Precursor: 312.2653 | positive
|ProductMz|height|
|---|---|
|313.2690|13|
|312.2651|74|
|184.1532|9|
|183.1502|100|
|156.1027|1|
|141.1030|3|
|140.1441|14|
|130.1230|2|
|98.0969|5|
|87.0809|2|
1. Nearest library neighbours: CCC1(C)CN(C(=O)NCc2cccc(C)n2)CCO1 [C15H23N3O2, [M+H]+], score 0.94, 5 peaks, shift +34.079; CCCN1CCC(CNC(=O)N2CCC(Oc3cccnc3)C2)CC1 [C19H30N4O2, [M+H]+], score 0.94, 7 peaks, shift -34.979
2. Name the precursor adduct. [M+H]+
3. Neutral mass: 311.2573
4. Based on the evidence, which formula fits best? C17H33N3O2
5. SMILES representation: CCCN1CCC(CNC(=O)N2CCOC(C)(CC)C2)CC1
6. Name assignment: 2-ethyl-2-methyl-N-[(1-propylpiperidin-4-yl)methyl]morpholine-4-carboxamide
7. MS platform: Bruker timsTOF Pro 2
8. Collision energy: stepped 20/40/60 eV
9. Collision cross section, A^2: 178.5
